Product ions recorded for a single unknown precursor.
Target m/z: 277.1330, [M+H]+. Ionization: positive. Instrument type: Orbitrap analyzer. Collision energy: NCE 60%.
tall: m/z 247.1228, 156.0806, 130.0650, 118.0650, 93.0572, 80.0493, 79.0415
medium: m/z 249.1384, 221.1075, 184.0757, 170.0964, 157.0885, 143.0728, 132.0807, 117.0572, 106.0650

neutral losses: CH2O (formaldehyde) to 247.1228
formula: C18H16N2O
class: Organoheterocyclic compounds / Pyridines and derivatives
groups: ketone; pyridine
smiles: O=C1C(=Cc2ccncc2)CCCC1=Cc1ccncc1
name: SC66
